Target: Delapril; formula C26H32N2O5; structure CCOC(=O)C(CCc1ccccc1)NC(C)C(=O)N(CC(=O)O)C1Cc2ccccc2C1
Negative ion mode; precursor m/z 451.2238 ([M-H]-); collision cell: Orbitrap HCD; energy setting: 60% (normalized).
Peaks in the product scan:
(146.0967 16) | (141.0663 19) | (139.0506 17) | (113.0714 17) | (91.0547 56)
(86.0605 100) | (84.0449 20) | (74.0241 30)
